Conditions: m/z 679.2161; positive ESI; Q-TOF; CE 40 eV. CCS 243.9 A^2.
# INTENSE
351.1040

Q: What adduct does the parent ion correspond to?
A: [2M+Na]+
Q: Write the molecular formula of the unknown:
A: C17H14F2N4O
